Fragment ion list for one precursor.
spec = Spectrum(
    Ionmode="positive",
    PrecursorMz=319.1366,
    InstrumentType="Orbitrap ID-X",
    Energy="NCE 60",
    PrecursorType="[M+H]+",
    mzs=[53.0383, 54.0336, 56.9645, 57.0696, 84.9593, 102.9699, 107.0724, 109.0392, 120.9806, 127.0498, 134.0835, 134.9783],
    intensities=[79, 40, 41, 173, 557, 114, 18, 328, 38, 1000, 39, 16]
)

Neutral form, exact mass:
318.1292
Formula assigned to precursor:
C16H17F2N4O+
Assign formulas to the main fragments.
57.0696 C4H9+
What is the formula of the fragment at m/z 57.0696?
C4H9+
Neutral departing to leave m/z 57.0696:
C12H8F2N4O
Any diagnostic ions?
57.0696 = butyl cation
Chemical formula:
C16H16F2N4O
How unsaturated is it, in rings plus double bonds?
10
Groups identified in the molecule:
benzene ring, pyrazole, aryl fluoride
Give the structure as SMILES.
Cc1cc(-c2nc(-c3ccc(F)c(F)c3)no2)nn1C(C)(C)C
